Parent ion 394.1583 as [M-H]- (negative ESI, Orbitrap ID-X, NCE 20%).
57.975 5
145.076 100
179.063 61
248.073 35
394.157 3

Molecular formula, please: C22H25N3O2S
Compute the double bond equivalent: 12
Any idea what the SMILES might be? Cc1cc(C)c(NC(=O)CC2SC(Nc3ccc(C)c(C)c3)=NC2=O)c(C)c1
